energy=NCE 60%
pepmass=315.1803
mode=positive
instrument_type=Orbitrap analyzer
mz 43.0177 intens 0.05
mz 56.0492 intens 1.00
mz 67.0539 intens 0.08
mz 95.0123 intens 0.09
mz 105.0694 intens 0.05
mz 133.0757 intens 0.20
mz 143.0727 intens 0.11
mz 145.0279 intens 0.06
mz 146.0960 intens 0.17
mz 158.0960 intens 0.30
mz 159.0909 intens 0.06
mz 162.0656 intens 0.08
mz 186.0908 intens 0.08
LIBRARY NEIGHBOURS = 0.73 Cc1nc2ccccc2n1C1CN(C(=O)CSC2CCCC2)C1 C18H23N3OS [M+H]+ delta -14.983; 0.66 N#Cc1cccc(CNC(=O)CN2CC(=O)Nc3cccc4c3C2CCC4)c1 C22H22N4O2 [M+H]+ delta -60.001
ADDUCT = [M+H]+
FORMULA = C17H22N4O2
GROUPS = urea, benzene ring, imidazole
SMILES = Cc1nc2ccccc2n1C1CN(C(=O)NCC2CCCO2)C1
